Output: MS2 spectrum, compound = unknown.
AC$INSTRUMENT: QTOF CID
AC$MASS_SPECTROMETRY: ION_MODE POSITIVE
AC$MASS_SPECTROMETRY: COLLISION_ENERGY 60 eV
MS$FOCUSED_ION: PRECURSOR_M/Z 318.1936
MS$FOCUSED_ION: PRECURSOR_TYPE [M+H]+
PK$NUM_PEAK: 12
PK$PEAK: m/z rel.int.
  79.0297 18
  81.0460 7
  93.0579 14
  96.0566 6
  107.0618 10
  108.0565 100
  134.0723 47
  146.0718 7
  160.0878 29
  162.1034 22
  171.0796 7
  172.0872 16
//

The [M+H]+ assignment implies a neutral mass of 318.1936 - 1.0073 = 317.1863 Da.
16 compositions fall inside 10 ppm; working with C16H23N5O2 (+3.6 ppm; RDBE 8).
Assigned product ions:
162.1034 C9H12N3+, loss of C7H12N2O2
160.0878 C9H10N3+, loss of C7H14N2O2
134.0723 C7H8N3+, loss of C9H16N2O2
108.0565 C5H6N3+, loss of C11H18N2O2
79.0297 C4H3N2+, loss of C12H21N3O2
Interpreted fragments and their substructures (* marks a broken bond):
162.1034 *C1CCN(c2cnccn2)CC1
160.0878 *C1CCN(c2cnccn2)CC1
79.0297 *c1cnccn1
Conclusion: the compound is CCC(=O)N1CCN(C(=O)C2CCN(c3cnccn3)CC2)C1, formula C16H23N5O2.
